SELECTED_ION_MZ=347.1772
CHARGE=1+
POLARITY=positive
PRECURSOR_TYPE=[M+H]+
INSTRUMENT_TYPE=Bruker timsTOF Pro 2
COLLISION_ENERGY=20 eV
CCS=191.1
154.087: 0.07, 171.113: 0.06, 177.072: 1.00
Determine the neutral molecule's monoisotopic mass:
346.1693
Candidate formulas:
C14H26F4N2OS (-0.8 ppm), C19H23FN2O3 (+1.9 ppm), C15H22N8S (+3.2 ppm), C22H22N2O2 (+5.2 ppm), C12H26N8S2 (-6.5 ppm); 57 CHNOPSFCl formulas within 10 ppm
Candidate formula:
C19H23FN2O3
Precursor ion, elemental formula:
C19H24FN2O3+
Key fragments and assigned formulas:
177.072 C11H10FO+; 171.113 C8H15N2O2+
SMILES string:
Cc1c(C(C)NC(=O)CCCNC(=O)C2CC2)oc2ccc(F)cc12
